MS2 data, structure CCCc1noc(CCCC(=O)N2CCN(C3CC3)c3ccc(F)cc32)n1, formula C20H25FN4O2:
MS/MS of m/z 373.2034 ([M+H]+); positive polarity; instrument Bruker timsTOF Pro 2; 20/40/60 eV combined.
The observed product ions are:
85.0770 13 (C4H9N2+)
86.0610 7 (C4H8NO+)
111.0563 8
139.0511 29 (C6H7N2O2+)
139.0875 3
150.0609 3 (C8H7FN2+)
151.0675 6 (C8H8FN2+)
163.0686 3 (C9H8FN2+)
181.0985 100 (C9H13N2O2+)
191.0990 9 (C11H12FN2+)
193.1144 18 (C11H14FN2+)
373.2044 29 (C20H26FN4O2+)
Collision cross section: 192.7
